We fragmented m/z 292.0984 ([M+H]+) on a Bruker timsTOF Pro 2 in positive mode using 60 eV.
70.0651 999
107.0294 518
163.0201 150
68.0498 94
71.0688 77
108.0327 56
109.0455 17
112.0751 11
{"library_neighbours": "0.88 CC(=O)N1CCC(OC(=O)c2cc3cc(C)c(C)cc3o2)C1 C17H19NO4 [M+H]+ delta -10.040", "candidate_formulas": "C15H14FNO4 (+1.5 ppm), C9H18N5O2PS (-2.6 ppm), C13H19F2NS2 (-5.4 ppm); 38 CHNOPSFCl formulas within 10 ppm", "formula": "C15H14FNO4", "precursor_ion": "C15H15FNO4+", "diagnostic_ions": "70.0651 = pyrrolinium (proline/pyrrolidine immonium)", "groups": "ester, amide, benzene ring, pyrrolidine, furan, aryl fluoride", "smiles": "CC(=O)N1CCC(OC(=O)c2cc3cc(F)ccc3o2)C1"}
